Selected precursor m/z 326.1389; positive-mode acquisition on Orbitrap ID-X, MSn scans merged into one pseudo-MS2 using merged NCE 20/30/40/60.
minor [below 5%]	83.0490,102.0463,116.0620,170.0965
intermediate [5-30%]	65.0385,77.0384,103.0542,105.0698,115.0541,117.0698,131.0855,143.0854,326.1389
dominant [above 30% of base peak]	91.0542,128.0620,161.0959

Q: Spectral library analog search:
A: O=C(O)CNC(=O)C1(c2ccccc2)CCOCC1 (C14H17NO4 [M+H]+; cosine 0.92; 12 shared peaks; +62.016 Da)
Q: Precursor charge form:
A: [M+H]+
Q: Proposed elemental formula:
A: C19H19NO4
Q: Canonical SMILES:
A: c1ccc(C2(C(=O)Nc3ccc4c(c3)OCO4)CCOCC2)cc1
